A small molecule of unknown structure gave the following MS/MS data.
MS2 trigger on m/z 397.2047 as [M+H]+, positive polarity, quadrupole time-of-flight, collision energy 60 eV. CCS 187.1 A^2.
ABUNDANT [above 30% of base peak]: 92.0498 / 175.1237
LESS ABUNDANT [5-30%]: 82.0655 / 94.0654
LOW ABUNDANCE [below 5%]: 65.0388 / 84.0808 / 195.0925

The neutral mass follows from [M+H]+ as 397.2047 - 1.0073 = 396.1974 Da.
Formula: C22H25FN4O2, +3.2 ppm, RDBE 12 (one of 78 candidates at 10 ppm).
Subformula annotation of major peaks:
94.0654 C6H8N+, loss of C16H18FN3O2
92.0498 C6H6N+, loss of C16H20FN3O2
82.0655 C5H8N+, loss of C17H18FN3O2
65.0388 C5H5+, loss of C17H21FN4O2
Structure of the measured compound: N-[4-fluoro-3-(2-oxopyrrolidin-1-yl)phenyl]-1-[(pyridin-3-yl)methyl]piperidine-2-carboxamide, C22H25FN4O2, O=C(Nc1ccc(F)c(N2CCCC2=O)c1)C1CCCCN1Cc1cccnc1.
